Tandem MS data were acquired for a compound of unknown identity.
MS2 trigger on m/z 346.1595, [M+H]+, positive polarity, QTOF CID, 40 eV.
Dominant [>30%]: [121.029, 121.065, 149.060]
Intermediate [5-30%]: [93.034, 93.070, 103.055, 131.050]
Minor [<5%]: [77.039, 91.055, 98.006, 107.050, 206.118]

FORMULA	C18H23N3O2S
SMILES	CCOc1ccccc1C(=O)N1CCCN(Cc2cscn2)CC1
